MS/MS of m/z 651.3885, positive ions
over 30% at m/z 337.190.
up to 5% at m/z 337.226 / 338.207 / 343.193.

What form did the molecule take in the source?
[2M+Na]+
Molecular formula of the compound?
C19H26N2O2
MS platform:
Bruker timsTOF Pro 2
Which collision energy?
40 eV
Collision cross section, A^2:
268.4
